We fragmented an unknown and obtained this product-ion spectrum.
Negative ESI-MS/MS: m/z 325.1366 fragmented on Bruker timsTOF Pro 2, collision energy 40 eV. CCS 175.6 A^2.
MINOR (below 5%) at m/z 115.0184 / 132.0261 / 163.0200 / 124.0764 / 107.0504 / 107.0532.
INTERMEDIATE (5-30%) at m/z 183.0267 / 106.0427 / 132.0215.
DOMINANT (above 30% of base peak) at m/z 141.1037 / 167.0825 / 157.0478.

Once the [M-H]- adduct is accounted for, M = 325.1366 + 1.0073 = 326.1439 Da.
Within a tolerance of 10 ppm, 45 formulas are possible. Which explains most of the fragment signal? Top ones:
C12H19FN8S +0.4 ppm, 100%
C16H20F2N2O3 -1.0 ppm, 100%
C19H19FN2O2 +2.5 ppm, 100%
C14H20ClFN6 +5.1 ppm, 100%
Fragment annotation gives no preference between C16H20F2N2O3 and C12H19FN8S; C16H20F2N2O3 is the formula (-1.0 ppm, RDBE 7).
Interpreting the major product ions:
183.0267 C9H5F2O2-, loss of C7H14N2O
167.0825 C8H11N2O2-, loss of C8H8F2O
157.0478 C8H7F2O-, loss of C8H12N2O2
141.1037 C7H13N2O-, loss of C9H6F2O2
132.0215 C8H4O2-, loss of C8H15F2N2O
115.0184 C8H3O-, loss of C8H16F2N2O2
106.0427 C7H6O-, loss of C9H13F2N2O2
Fragment-to-structure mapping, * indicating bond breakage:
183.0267 *C(=O)Cc1ccc(OC(F)F)cc1
167.0825 *C(=O)NC1(C(N)=O)CCCCC1
157.0478 *Cc1ccc(OC(F)F)cc1
141.1037 *NC1(C(N)=O)CCCCC1
What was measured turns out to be NC(=O)C1(NC(=O)Cc2ccc(OC(F)F)cc2)CCCCC1, i.e. C16H20F2N2O3.
